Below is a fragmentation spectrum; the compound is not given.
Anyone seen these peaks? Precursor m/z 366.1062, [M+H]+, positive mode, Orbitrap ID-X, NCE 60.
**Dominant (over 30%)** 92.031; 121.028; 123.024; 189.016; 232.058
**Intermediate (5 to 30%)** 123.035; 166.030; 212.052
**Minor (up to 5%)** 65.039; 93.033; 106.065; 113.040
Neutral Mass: 365.0987
Precursor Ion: C17H15F3N3O3+
Fragments: 232.058 C10H9F3NO2+; 212.052 C10H8F2NO2+; 189.016 C8H4F3O2+; 166.030 C8H5FNO2+; 123.024 C7H4FO+; 121.028 C7H5O2+
Formula: C17H14F3N3O3
Rdbe: 11
Smiles: c1(-c2cnn(CCNC(=O)c3ccccc3OC(F)(F)F)c2)ccco1
